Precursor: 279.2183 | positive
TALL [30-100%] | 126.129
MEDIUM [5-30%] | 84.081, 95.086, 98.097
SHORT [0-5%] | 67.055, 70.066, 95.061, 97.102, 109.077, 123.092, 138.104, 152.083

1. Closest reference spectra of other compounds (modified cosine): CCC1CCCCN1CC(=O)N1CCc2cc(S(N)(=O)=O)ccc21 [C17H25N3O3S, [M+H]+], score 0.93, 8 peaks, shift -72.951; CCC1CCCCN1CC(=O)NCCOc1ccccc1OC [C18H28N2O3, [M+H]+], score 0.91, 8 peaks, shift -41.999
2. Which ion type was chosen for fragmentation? [M+H]+
3. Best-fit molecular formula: C15H26N4O
4. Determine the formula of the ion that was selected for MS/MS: C15H27N4O+
5. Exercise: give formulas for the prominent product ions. 126.129 C8H16N+; 98.097 C6H12N+; 84.081 C5H10N+
6. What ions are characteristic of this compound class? 84.081 = tetrahydropyridinium (piperidine type)
7. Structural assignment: CCC1CCCCN1CC(=O)Nc1c(C)nn(C)c1C
8. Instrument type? Bruker timsTOF Pro 2
9. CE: 40 eV
10. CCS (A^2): 168.2
